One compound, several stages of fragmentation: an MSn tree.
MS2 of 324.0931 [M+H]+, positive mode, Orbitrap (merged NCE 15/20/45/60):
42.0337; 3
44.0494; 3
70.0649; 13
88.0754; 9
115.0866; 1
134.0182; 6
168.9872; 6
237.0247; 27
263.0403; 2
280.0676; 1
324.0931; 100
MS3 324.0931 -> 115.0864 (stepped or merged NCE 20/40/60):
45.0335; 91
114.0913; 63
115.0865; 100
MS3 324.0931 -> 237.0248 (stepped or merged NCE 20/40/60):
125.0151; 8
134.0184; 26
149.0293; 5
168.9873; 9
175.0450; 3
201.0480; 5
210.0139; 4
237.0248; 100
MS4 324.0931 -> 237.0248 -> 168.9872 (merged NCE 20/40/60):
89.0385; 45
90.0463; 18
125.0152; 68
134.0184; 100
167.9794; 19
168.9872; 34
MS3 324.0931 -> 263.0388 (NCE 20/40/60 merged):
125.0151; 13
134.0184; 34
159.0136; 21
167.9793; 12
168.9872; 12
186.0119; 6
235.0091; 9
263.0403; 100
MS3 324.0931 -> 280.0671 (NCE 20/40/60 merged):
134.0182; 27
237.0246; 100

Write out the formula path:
C15H19ClN3OS+ -(C10H8ClNS)-> C5H11N2O+
C15H19ClN3OS+ -(C4H9NO)-> C11H10ClN2S+
C15H19ClN3OS+ -(C2H7NO)-> C13H12ClN2S+
C15H19ClN3OS+ -(C2H4O)-> C13H15ClN3S+
{"formula": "C15H18ClN3OS", "smiles": "OCCN1CCN(c2nc(-c3ccc(Cl)cc3)cs2)CC1", "name": "2-{4-[4-(4-chlorophenyl)-1,3-thiazol-2-yl]-1-piperazinyl}ethanol"}
